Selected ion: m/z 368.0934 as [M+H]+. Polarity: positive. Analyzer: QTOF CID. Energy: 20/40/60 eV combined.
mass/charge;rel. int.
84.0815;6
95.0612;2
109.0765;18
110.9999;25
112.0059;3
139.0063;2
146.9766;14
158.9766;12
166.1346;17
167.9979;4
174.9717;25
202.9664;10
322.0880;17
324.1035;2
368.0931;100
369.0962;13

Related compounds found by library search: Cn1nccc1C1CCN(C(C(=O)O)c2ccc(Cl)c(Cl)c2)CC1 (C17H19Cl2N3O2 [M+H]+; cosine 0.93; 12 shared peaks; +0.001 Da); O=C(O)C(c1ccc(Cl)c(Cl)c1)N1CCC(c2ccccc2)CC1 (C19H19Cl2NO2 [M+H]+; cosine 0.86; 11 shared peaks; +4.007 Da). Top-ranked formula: C17H19Cl2N3O2. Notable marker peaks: 84.0815 = tetrahydropyridinium (piperidine type). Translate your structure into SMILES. Cn1nccc1C1CCN(C(C(=O)O)c2cccc(Cl)c2Cl)CC1.
